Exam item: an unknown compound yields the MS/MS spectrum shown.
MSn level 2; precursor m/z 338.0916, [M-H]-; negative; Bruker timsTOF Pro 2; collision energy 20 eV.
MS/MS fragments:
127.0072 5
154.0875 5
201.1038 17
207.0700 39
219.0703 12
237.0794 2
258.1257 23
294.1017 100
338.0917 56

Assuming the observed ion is [M-H]-, M is 338.0916 + 1.0073 = 339.0989 Da.
Of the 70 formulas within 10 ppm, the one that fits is C15H18ClN3O4 (+0.9 ppm, RDBE 8).
Product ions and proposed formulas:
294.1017 C14H17ClN3O2-, loss of carbon dioxide (CO2)
258.1257 C14H16N3O2-, loss of CHClO2
219.0703 C12H12ClN2-, loss of C3H5NO4
207.0700 C11H12ClN2-, loss of C4H5NO4
201.1038 C12H13N2O-, loss of C3H4ClNO3
Explained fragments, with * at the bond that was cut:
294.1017 *c1cnc(N2CC3COCCC3(C(=O)NC)C2)c(Cl)c1
258.1257 *c1cnc(N2CC3COCCC3(C(=O)NC)C2)c(*)c1
Name: 6-[(3aR,7aR)-7a-(methylcarbamoyl)-octahydropyrano[3,4-c]pyrrol-2-yl]-5-chloropyridine-3-carboxylic acid; Formula: C15H18ClN3O4; SMILES: CNC(=O)C12CCOCC1CN(c1ncc(C(=O)O)cc1Cl)C2
